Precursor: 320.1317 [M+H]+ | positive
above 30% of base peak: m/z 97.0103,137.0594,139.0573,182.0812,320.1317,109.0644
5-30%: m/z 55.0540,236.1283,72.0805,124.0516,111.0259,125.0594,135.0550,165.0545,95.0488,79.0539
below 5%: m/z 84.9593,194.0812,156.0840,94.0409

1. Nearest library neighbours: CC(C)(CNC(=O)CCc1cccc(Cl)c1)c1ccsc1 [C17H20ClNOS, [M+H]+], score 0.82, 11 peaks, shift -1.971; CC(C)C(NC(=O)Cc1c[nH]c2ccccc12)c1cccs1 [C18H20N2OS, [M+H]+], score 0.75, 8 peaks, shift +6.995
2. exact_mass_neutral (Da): 319.1242
3. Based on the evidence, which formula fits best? C17H21NO3S
4. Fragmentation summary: 182.0812 C9H12NO3+, 139.0573 C8H11S+, 137.0594 C8H9O2+, 109.0644 C7H9O+, 55.0540 C4H7+
5. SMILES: COc1ccc(OCC(=O)NCC(C)(C)c2ccsc2)cc1
6. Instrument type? Orbitrap ID-X
7. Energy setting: NCE 20/30/60 merged
